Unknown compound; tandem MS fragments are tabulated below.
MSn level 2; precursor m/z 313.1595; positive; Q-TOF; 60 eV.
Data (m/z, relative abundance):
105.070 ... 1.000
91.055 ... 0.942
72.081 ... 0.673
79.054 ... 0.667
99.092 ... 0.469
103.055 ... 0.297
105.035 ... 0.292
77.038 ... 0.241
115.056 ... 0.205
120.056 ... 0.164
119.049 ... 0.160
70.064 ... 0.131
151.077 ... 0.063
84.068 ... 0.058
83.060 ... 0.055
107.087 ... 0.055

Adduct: [M+H]+
Formula: C15H24N2O3S
Smiles: CCN1CCN(S(=O)(=O)c2ccc(OC)c(C)c2C)CC1
Name: 1-ethyl-4-(4-methoxy-2,3-dimethylbenzenesulfonyl)piperazine
